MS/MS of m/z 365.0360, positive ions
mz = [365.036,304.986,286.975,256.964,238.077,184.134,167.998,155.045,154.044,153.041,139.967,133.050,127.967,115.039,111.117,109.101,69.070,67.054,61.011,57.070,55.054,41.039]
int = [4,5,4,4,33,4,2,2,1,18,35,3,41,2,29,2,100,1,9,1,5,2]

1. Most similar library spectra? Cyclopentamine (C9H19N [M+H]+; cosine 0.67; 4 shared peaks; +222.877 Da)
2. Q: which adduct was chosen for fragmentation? [M+H]+
3. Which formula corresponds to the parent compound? C12H20Cl4N2O2
4. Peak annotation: 238.077 C10H18Cl2NO+; 139.967 C3H4Cl2NO+; 127.967 C2H4Cl2NO+; 111.117 C8H15+; 69.070 C5H9+
5. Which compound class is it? Carboxylic acids and derivatives / Carboxylic acid derivatives
6. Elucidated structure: O=C(NCCCCCCCCNC(=O)C(Cl)Cl)C(Cl)Cl
7. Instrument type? Orbitrap ID-X
8. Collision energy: NCE 30%
